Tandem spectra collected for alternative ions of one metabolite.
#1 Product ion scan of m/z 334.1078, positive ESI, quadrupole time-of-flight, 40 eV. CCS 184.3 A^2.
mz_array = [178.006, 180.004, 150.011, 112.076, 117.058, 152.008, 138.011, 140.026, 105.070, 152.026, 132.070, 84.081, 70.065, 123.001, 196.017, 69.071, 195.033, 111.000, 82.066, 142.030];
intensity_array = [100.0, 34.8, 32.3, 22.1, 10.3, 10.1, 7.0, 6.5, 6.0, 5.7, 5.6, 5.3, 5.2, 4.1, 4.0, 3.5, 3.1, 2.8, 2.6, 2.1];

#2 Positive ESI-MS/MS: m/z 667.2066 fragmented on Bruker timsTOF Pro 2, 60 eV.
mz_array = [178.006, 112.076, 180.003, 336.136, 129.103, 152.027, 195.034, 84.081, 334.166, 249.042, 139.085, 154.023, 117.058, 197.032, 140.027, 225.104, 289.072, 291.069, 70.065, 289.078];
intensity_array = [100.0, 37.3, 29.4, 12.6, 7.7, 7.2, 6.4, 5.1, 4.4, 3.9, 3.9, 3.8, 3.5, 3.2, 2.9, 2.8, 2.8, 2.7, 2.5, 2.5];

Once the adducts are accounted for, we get 333.1005 from 334.1078 as [M+H]+; 333.0997 from 667.2066 as [2M+H]+.
Formula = C15H16ClN5O2
Fragments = from the [2M+H]+ precursor, 139.085 C7H11N2O+; 129.103 C6H13N2O+; 112.076 C6H10NO+; 84.081 C5H10N+
Name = 1-(2-chlorophenyl)-N-(2-methyl-6-oxopiperidin-3-yl)-1H-1,2,3-triazole-4-carboxamide
Smiles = CC1NC(=O)CCC1NC(=O)c1cn(-c2ccccc2Cl)nn1
